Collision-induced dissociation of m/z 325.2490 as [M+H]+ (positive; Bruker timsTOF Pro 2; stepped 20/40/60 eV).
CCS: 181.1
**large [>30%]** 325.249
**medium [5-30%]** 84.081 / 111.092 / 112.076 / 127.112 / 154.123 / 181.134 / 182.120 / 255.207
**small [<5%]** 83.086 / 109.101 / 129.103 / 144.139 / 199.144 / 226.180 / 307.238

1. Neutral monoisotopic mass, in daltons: 324.2413
2. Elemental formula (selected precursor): C18H33N2O3+
3. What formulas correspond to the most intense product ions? 255.207 C14H27N2O2+; 181.134 C10H17N2O+; 154.123 C9H16NO+; 112.076 C6H10NO+; 84.081 C5H10N+
4. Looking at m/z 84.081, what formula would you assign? C5H10N+
5. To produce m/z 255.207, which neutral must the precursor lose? C4H6O
6. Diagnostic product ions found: 84.081 = tetrahydropyridinium (piperidine type)
7. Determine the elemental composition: C18H32N2O3
8. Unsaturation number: 4
9. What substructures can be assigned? amide, piperidine
10. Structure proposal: C1CC(C(CC)NC(=O)C2CCCN(C(=O)CCC)C2)CCO1
11. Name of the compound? 1-butanoyl-N-[1-(oxan-4-yl)propyl]piperidine-3-carboxamide
